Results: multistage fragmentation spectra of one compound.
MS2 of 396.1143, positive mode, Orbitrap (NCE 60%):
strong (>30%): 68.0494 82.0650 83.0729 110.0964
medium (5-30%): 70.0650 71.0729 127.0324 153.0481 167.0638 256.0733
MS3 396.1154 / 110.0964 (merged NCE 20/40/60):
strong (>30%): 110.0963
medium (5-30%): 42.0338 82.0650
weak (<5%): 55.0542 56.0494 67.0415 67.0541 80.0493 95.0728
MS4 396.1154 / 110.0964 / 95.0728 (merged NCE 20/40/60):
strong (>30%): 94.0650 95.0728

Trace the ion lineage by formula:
C18H23ClN3O3S+, minus C11H11ClN2O3S gives C7H12N+, minus CH3 gives C6H9N+
Adduct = [M+H]+
Formula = C18H22ClN3O3S
Smiles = COC(=O)c1ccc(OCCN2CCCC(c3nnc(C)s3)C2)c(Cl)c1
